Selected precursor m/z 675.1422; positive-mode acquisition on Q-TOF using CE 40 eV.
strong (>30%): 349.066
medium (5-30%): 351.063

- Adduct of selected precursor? [2M+Na]+
- Formula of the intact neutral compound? C14H18N2O3S2
